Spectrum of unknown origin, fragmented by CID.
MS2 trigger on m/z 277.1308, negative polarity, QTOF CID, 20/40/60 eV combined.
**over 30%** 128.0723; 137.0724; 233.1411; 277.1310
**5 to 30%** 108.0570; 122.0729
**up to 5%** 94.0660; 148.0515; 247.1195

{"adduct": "[M-H]-", "formula": "C13H18N4O3", "smiles": "O=C(O)C1(C)CCN(C(=O)Cn2cc(C3CC3)nn2)C1"}
